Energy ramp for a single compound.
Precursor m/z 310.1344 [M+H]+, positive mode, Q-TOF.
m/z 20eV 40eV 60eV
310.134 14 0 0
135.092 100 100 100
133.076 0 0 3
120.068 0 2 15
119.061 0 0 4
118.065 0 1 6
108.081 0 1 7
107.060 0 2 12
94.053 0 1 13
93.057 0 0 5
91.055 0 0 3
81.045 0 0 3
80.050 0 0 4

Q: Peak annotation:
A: 135.092 C8H11N2+; 120.068 C7H8N2+; 107.060 C6H7N2+; 94.053 C5H6N2+
Q: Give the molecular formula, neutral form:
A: C13H19N5O2S
Q: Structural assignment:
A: n1cc(S(=O)(=O)N(C)Cc2cn3c(n2)CCCC3)cn1C
